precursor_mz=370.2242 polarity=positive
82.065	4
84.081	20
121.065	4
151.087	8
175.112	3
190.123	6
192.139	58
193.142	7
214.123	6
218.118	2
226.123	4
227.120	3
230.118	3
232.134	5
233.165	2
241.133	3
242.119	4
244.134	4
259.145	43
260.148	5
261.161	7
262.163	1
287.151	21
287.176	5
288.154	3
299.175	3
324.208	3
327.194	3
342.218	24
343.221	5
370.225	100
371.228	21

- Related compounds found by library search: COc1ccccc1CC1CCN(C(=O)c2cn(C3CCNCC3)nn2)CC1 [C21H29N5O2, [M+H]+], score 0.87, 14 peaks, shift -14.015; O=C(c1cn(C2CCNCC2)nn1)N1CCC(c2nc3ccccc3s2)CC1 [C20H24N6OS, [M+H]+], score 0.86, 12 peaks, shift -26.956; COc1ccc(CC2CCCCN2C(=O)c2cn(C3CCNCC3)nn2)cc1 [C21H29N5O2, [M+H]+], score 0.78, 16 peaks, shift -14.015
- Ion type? [M+H]+
- Which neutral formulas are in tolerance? C20H27N5O2 (+1.2 ppm), C19H32ClN3O2 (-3.7 ppm), C17H33F2NO3S (+5.4 ppm), C17H31N5O2S (-7.9 ppm), C15H25F2N9 (-8.6 ppm); 34 CHNOPSFCl formulas within 10 ppm
- Elemental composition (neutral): C20H27N5O2
- How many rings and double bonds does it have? 10
- Report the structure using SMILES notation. COc1ccccc1CC1CCCN1C(=O)c1cn(C2CCNCC2)nn1
- Substance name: 4-(4-{2-[(2-methoxyphenyl)methyl]pyrrolidine-1-carbonyl}-1H-1,2,3-triazol-1-yl)piperidine
- Instrument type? Bruker timsTOF Pro 2
- Energy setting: 20 eV
- Collision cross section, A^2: 193.8
